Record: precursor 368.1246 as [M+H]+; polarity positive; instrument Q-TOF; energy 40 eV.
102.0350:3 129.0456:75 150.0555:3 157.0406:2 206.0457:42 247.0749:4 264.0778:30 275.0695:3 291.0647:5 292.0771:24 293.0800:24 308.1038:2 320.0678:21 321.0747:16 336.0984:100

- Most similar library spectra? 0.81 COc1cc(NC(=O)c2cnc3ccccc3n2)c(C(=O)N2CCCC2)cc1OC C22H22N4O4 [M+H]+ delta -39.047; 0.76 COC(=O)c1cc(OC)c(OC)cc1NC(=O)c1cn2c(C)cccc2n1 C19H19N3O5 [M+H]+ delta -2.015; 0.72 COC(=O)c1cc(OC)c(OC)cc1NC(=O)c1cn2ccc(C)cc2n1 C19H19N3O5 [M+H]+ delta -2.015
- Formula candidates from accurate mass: C19H17N3O5 (+1.4 ppm), C19H26ClNS2 (-6.0 ppm), C13H25ClF3NO3S (-6.1 ppm), C13H15F2N9S (+9.3 ppm), C21H19FNO2P (+9.8 ppm); 107 CHNOPSFCl formulas within 10 ppm
- Proposed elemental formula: C19H17N3O5
- Which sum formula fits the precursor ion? C19H18N3O5+
- From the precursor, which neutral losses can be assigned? CH4O (methanol) to 336.0984
- Which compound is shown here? methyl 4,5-dimethoxy-2-(quinoxaline-2-amido)benzoate
- Give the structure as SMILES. COC(=O)c1cc(OC)c(OC)cc1NC(=O)c1cnc2ccccc2n1
